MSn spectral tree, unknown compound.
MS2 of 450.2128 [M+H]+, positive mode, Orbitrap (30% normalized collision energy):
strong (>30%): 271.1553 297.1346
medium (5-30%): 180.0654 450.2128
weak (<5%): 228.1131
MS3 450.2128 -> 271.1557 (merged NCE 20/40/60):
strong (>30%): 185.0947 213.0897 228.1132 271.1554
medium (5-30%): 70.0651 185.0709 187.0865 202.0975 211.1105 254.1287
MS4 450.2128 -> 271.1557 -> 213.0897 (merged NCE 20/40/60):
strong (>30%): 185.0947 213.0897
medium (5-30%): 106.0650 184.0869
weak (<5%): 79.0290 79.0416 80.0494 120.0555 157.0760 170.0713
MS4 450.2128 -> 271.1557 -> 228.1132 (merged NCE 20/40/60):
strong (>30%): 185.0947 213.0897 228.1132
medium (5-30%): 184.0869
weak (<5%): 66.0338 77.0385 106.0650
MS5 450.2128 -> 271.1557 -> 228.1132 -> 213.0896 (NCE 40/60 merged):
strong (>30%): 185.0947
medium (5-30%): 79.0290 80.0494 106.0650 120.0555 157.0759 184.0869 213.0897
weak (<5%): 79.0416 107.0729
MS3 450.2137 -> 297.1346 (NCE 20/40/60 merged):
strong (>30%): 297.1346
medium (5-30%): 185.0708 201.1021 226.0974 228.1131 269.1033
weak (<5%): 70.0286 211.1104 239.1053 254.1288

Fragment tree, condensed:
C24H28N5O4+ -(C9H9NO3)-> C15H19N4O+ -(C3H8N)-> C12H11N3O+
C24H28N5O4+ -(C9H9NO3)-> C15H19N4O+ -(C2H5N)-> C13H14N3O+ -(CH3)-> C12H11N3O+
C24H28N5O4+ -(C8H11NO2)-> C16H17N4O2+
Determine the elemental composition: C24H27N5O4. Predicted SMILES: COc1ccc(-c2ccc(N3CCN(C(=O)Nc4cc(OC)cc(OC)c4)CC3)nn2)cc1.
